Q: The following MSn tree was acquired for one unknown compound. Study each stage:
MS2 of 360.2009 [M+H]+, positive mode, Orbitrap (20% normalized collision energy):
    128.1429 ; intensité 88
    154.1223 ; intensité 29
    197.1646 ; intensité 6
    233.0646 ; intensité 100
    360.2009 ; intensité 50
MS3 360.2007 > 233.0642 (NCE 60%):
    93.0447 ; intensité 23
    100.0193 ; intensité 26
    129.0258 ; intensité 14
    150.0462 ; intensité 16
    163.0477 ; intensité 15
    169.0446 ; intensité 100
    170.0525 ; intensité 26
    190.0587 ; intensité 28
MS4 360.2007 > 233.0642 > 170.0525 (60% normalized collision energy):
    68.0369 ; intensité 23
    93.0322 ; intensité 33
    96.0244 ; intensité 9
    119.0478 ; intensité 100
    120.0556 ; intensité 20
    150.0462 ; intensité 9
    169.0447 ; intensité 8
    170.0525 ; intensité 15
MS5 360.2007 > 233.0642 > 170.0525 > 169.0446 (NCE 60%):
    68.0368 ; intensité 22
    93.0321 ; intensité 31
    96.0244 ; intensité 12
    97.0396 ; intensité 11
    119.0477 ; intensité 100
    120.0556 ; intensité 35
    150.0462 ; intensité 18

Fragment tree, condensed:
C16H25F3N5O+ -(C8H17N)-> C8H8F3N4O+ -(CH2FNO)-> C7H6F2N3+ -(H)-> C7H5F2N3+
State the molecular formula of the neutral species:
C16H24F3N5O
Inferred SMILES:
CC1(C)CCCN(C(=O)NCCNc2nccc(C(F)(F)F)n2)CC1
Identify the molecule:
4,4-dimethyl-N-(2-{[4-(trifluoromethyl)pyrimidin-2-yl]amino}ethyl)azepane-1-carboxamide
